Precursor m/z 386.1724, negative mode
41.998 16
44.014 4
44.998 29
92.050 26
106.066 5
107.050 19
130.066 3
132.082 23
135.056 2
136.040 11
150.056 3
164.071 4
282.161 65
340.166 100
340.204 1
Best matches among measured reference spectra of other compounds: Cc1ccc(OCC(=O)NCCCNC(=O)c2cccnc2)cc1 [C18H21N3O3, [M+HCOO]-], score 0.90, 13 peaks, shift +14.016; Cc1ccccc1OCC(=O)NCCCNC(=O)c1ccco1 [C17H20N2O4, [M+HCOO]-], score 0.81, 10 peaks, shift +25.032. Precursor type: [M+HCOO]-. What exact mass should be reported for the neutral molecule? 341.1739. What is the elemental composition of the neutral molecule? C19H23N3O3. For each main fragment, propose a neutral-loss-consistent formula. 340.166 C19H22N3O3-; 282.161 C17H20N3O-; 132.082 C9H10N-; 107.050 C7H7O-; 92.050 C6H6N-. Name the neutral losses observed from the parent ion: CH2O2 (formic acid from the adduct) to 340.166. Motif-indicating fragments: 41.998 = cyanate. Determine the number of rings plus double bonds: 10. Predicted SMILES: Cc1cccc(OCC(=O)NCCCNC(=O)c2ccc(C)nc2)c1. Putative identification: 6-Methyl-N-[3-(2-m-tolyloxy-acetylamino)-propyl]-nicotinamide. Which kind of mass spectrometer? Orbitrap ID-X, MSn scans merged into one pseudo-MS2. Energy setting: merged NCE 15/20/40/60.
